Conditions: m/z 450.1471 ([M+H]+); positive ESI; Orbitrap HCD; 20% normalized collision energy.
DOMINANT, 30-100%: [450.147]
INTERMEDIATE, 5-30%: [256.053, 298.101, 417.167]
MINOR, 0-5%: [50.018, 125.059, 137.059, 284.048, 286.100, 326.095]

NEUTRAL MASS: 449.1409
FRAGMENTS: 417.167 C24H23N3O4+, 326.095 C17H16N3O2S+, 298.101 C16H16N3OS+, 284.048 C14H10N3O2S+, 256.053 C13H10N3OS+
FORMULA: C24H23N3O4S
RDBE: 15
GROUPS: amide, lactam, methoxy, benzene ring, pyridine
SMILES: COc1ccccc1OCC(=O)Nc1ccc2c(c1)Sc1ncccc1C(=O)N2C(C)C
